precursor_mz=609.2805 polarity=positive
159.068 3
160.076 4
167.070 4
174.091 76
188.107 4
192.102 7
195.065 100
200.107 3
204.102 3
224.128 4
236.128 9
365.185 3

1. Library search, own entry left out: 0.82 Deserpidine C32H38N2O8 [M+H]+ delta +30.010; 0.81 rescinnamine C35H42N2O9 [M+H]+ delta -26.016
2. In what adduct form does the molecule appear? [M+H]+
3. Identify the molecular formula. C33H40N2O9
4. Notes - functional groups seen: ester; methoxy; tertiary amine; benzene ring; indole; piperidine
5. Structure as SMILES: COC(=O)C1C2CC3c4[nH]c5cc(OC)ccc5c4CCN3CC2CC(OC(=O)c2cc(OC)c(OC)c(OC)c2)C1OC
6. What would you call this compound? reserpine
7. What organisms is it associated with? Rauvolfia serpentina, Rauvolfia verticillata, Alstonia constricta, Vinca minor and others
8. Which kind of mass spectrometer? Orbitrap ID-X
9. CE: 45% (normalized)
